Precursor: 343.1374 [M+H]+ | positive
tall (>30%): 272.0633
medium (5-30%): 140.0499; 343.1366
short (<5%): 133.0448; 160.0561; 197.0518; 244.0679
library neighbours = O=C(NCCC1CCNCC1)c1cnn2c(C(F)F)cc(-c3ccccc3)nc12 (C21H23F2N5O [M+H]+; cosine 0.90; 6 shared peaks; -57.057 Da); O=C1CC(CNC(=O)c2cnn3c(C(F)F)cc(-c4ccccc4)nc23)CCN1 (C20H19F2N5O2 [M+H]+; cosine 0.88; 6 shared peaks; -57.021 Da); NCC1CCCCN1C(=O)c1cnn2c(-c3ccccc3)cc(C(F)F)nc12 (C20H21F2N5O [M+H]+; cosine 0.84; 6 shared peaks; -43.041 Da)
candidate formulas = C13H28ClN2O2PS (+1.1 ppm), C18H16F2N4O (+2.6 ppm), C16H26Cl2F2O (-8.0 ppm); 67 CHNOPSFCl formulas within 10 ppm
formula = C18H16F2N4O
fragments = 272.0633 C14H8F2N3O+, 244.0679 C13H8F2N3+
smiles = O=C(NCC1CC1)c1cnn2c(C(F)F)cc(-c3ccccc3)nc12
instrument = Bruker timsTOF Pro 2
collision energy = 20/40/60 eV combined
ccs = 181.9
